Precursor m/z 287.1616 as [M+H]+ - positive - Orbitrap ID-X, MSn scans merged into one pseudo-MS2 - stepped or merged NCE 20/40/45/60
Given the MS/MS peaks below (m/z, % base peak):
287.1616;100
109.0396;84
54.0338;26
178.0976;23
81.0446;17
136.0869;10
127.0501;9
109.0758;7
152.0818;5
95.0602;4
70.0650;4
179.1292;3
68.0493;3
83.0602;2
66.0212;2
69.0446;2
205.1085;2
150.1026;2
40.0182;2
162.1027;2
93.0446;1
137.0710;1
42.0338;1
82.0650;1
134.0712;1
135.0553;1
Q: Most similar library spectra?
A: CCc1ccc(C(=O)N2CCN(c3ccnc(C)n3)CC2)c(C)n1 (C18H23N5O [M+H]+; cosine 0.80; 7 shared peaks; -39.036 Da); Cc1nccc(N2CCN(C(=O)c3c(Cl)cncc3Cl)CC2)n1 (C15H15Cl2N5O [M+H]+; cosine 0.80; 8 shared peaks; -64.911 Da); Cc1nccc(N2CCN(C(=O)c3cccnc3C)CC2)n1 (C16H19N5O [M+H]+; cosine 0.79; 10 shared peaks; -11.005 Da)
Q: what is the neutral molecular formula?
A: C14H18N6O
Q: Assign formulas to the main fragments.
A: 178.0976 C9H12N3O+; 152.0818 C7H10N3O+; 136.0869 C7H10N3+; 109.0396 C5H5N2O+; 95.0602 C5H7N2+; 81.0446 C4H5N2+; 70.0650 C4H8N+; 54.0338 C3H4N+
Q: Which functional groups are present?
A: amide, piperazine, imidazole, pyrimidine
Q: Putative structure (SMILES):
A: Cc1nccc(N2CCN(C(=O)c3cncn3C)CC2)n1
